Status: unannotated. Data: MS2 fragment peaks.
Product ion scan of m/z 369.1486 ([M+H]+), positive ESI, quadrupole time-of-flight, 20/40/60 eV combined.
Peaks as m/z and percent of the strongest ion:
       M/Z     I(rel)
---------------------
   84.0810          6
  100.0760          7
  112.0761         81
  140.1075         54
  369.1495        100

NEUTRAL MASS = 368.1406
PRECURSOR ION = C17H25N2O5S+
FRAGMENTS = 140.1075 C8H14NO+, 112.0761 C6H10NO+, 100.0760 C5H10NO+, 84.0810 C5H10N+
DIAGNOSTIC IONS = 100.0760 = methylene-morpholinium
FORMULA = C17H24N2O5S
RDBE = 7
GROUPS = carboxylic acid; tertiary amine; sulfonamide; benzene ring; morpholine
SMILES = Cc1cc(C(=O)O)cc(S(=O)(=O)NCC2(N3CCOCC3)CC2)c1C
